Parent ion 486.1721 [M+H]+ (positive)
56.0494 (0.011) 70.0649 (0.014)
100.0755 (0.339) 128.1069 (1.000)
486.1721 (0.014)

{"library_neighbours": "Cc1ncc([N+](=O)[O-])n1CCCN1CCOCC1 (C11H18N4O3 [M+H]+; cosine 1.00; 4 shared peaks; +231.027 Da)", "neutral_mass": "485.1630", "candidate_formulas": "C17H27F3N5O6P (-0.6 ppm), C18H27ClF3N5O5 (-0.9 ppm), C24H25ClFN5O3 (+3.8 ppm), C14H29F2N3O13 (-4.2 ppm); 150 CHNOPSFCl formulas within 5 ppm", "formula": "C24H25ClFN5O3", "smiles": "C=CC(=O)Nc1cc2c(Nc3ccc(F)c(Cl)c3)ncnc2cc1OCCCN1CCOCC1", "name": "Canertinib", "instrument": "Orbitrap ID-X", "collision_energy": "stepped or merged NCE 20/30/60"}
